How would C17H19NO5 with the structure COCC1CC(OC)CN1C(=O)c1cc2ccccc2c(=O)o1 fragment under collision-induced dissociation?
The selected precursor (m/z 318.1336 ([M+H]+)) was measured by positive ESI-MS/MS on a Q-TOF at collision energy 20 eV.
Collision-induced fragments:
mz	I(rel)	label
97.0649	5	C6H9O+
145.0287	9	C9H5O2+
198.0915	4	C13H12NO+
246.0756	5	C13H12NO4+
254.0816	19	C15H12NO3+
286.1082	100	C16H16NO4+
318.1343	26	C17H20NO5+
Ion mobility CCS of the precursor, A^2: 172.0
